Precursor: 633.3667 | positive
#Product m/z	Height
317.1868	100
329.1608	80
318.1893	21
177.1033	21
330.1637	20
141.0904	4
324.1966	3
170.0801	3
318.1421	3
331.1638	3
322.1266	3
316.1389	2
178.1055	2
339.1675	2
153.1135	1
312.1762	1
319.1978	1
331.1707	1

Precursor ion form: [2M+H]+. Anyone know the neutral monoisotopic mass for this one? 316.1787. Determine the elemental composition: C18H24N2O3. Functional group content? amide, benzene ring. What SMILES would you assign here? CC(C(=O)Nc1cccc(NC(=O)C2CC2)c1)C1CCOCC1. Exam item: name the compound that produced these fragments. N-{3-[2-(oxan-4-yl)propanamido]phenyl}cyclopropanecarboxamide. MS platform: Bruker timsTOF Pro 2. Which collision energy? 20 eV. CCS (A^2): 243.8.
